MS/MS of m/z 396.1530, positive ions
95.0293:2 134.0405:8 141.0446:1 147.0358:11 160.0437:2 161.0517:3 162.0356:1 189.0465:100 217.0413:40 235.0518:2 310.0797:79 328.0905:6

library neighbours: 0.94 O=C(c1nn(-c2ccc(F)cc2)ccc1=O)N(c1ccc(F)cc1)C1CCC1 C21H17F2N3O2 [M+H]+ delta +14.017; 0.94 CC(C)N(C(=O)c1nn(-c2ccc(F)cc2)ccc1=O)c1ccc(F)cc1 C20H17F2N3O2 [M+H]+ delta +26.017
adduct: [M+H]+
formula: C22H19F2N3O2
fragments: 310.0797 C17H10F2N3O+, 217.0413 C11H6FN2O2+, 134.0405 C8H5FN+
smiles: O=C(c1nn(-c2ccc(F)cc2)ccc1=O)N(c1ccc(F)cc1)C1CCCC1
instrument: Bruker timsTOF Pro 2
collision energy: 40 eV
ccs: 186.0
